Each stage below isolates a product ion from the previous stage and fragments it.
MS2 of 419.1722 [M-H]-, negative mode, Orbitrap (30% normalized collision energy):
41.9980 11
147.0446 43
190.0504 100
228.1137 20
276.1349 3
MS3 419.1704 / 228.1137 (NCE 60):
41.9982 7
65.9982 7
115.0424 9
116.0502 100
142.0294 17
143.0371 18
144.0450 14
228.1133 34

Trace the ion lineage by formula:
C23H23N4O4-, minus C10H9NO3 gives C13H14N3O-
formula	C23H24N4O4
smiles	O=C(O)C(Cc1ccccc1)NC(=O)N1CCN(C(=O)c2c[nH]c3ccccc23)CC1
